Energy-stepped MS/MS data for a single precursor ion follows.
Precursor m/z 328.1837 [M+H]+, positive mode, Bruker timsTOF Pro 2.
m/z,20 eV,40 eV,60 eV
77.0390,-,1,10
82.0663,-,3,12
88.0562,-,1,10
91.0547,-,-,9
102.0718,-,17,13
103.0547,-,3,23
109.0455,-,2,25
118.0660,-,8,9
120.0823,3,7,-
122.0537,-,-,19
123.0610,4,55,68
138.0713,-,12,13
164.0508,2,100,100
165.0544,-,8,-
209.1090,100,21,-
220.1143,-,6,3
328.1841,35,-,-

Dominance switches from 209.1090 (C11H14FN2O+) to 164.0508 (C9H7FNO+) across the collision energy range.
Q: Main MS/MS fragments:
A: 209.1090 C11H14FN2O+; 164.0508 C9H7FNO+; 138.0713 C8H9FN+; 123.0610 C8H8F+; 103.0547 C8H7+; 102.0718 C5H9FN+; 88.0562 C4H7FN+; 82.0663 C5H8N+
Q: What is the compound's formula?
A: C16H23F2N3O2
Q: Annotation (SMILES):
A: CN(C)Cc1cc(CNC(=O)N2CC(F)CC2CO)ccc1F
